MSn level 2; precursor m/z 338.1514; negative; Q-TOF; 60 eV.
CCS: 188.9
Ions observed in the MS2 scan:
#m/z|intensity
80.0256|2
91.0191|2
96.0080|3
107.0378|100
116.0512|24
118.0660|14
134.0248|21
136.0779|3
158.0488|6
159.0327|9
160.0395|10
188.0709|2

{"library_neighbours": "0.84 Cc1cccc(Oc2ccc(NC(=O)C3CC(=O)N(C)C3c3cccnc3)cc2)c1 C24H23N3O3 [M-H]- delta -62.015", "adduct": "[M-H]-", "candidate_formulas": "C19H21N3O3 (+1.1 ppm), C9H19F2N9O3 (+2.3 ppm), C12H26FN5OS2 (+7.1 ppm); 45 CHNOPSFCl formulas within 10 ppm", "formula": "C19H21N3O3", "fragments": "134.0248 C7H4NO2-; 116.0512 C8H6N-; 107.0378 C6H5NO-", "smiles": "CCOc1cccc(NC(=O)C2CC(=O)N(C)C2c2cccnc2)c1"}
